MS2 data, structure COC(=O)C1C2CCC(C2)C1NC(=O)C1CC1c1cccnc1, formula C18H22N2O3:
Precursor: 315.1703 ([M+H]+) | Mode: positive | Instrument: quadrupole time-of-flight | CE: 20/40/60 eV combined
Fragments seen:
big peaks (30-100%) at m/z 118.065, 146.060, 283.145, 315.171.
mid-size peaks (5-30%) at m/z 87.044, 91.054, 93.034, 93.070, 117.058, 121.065, 138.092.
small peaks (0-5%) at m/z 170.118.
Ion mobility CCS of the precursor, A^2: 183.5
